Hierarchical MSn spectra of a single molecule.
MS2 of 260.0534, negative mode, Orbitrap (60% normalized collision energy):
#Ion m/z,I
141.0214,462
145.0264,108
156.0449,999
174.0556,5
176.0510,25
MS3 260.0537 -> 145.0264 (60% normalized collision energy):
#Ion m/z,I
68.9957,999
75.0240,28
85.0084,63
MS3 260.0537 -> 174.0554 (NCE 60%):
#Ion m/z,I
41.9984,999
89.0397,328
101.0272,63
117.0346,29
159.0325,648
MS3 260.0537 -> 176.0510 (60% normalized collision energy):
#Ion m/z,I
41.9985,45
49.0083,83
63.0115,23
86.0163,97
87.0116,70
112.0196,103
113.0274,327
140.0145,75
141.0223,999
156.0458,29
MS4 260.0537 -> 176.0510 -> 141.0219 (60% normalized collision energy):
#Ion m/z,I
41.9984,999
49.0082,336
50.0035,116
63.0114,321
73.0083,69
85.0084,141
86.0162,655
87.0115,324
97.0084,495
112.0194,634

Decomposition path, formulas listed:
C11H9F3NO3- -(C4H5NO3)-> C7H4F3-
C11H9F3NO3- -(CHF3O)-> C10H8NO2-
C11H9F3NO3- -(CH2F2O2)-> C10H7FNO- -(CH4F)-> C9H3NO-
adduct	[M-H]-
formula	C11H10F3NO3
smiles	CN(CC(=O)O)C(=O)c1cccc(C(F)(F)F)c1
